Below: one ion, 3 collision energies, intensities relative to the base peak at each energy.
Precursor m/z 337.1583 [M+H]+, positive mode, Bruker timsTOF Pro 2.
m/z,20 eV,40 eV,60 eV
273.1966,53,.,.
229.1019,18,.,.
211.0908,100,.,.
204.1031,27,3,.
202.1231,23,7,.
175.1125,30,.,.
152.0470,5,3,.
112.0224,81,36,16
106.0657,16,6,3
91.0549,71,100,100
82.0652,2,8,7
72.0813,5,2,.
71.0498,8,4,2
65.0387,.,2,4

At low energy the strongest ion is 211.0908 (C10H15N2OS+), but at high energy 91.0549 (C7H7+) outgrows it.
1. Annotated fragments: 229.1019 C10H17N2O2S+; 211.0908 C10H15N2OS+; 112.0224 C5H6NS+; 106.0657 C7H8N+; 91.0549 C7H7+
2. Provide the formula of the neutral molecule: C17H24N2O3S
3. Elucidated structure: CN(C(=O)C1CCN(S(=O)(=O)Cc2ccccc2)CC1)C1CC1
